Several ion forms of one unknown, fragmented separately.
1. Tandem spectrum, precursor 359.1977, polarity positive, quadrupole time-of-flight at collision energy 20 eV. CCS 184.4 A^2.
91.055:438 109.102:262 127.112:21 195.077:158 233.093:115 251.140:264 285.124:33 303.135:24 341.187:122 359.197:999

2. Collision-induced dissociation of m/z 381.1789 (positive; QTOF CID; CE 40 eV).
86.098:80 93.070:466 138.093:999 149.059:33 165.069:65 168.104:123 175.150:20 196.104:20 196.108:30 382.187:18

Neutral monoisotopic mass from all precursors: 358.1904 from 359.1977 as [M+H]+, 358.1897 from 381.1789 as [M+Na]+.
So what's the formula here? C20H26N2O4. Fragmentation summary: from the [M+H]+ precursor, 341.187 C20H25N2O3+, 251.140 C13H19N2O3+, 195.077 C9H11N2O3+, 109.102 C8H13+, 91.055 C7H7+. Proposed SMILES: COc1cc(C(=O)N(Cc2ccccc2)C2CC(C)(C)OC2(C)C)on1.
